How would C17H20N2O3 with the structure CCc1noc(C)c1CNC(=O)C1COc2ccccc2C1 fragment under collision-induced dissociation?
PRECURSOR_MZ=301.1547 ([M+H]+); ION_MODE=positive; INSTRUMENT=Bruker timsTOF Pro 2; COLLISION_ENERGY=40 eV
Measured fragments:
m/z=69.034; i=2.7; label=C4H5O+
m/z=72.082; i=2.7; label=C4H10N+
m/z=77.040; i=6.2; label=C6H5+
m/z=79.055; i=14.3; label=C6H7+
m/z=82.066; i=13.8; label=C5H8N+
m/z=91.055; i=3.2; label=C7H7+
m/z=96.045; i=91.3; label=C5H6NO+
m/z=96.082; i=15.3; label=C6H10N+
m/z=100.076; i=6.4; label=C5H10NO+
m/z=103.055; i=7.2; label=C8H7+
m/z=105.070; i=100.0; label=C8H9+
m/z=107.049; i=5.4; label=C7H7O+
m/z=112.077; i=62.6; label=C6H10NO+
m/z=115.053; i=2.9; label=C9H7+
m/z=119.049; i=3.4; label=C8H7O+
m/z=122.061; i=2.6; label=C7H8NO+
m/z=124.076; i=21.7; label=C7H10NO+
m/z=133.065; i=91.4; label=C9H9O+
m/z=166.088; i=8.1; label=C9H12NO2+
Collision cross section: 165.2
